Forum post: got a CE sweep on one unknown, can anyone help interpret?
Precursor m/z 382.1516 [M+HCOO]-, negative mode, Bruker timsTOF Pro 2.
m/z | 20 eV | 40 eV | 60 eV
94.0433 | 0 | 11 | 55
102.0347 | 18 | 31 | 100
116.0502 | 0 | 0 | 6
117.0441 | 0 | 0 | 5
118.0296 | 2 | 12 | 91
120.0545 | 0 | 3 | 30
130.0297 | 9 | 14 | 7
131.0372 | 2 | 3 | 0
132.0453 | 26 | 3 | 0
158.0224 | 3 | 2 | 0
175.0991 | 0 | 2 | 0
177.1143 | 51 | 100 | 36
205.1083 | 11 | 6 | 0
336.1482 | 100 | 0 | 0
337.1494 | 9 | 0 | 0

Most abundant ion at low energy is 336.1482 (C18H18N5O2-); at high energy it is 102.0347 (C7H4N-).
1. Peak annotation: 336.1482 C18H18N5O2-, 205.1083 C10H13N4O-, 177.1143 C9H13N4-, 132.0453 C8H6NO-, 130.0297 C8H4NO-, 118.0296 C7H4NO-, 102.0347 C7H4N-
2. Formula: C18H19N5O2
3. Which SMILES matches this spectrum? N#Cc1ccc(OCC(=O)N2CCC(Nc3cccnn3)CC2)cc1
4. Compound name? 4-(2-oxo-2-{4-[(pyridazin-3-yl)amino]piperidin-1-yl}ethoxy)benzonitrile
